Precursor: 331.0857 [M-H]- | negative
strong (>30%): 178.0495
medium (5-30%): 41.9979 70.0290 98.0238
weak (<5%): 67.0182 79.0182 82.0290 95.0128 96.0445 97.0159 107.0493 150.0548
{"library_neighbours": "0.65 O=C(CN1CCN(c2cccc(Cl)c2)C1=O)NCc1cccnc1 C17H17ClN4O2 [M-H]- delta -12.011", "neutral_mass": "332.0928", "formula": "C17H17ClN2O3", "fragments": "41.9979 CNO-", "diagnostic_ions": "41.9979 = cyanate", "rdbe": "10", "smiles": "Cc1ccc(N2CC(C(=O)NCc3ccco3)CC2=O)cc1Cl", "instrument": "Orbitrap ID-X", "collision_energy": "merged NCE 15/20/60"}
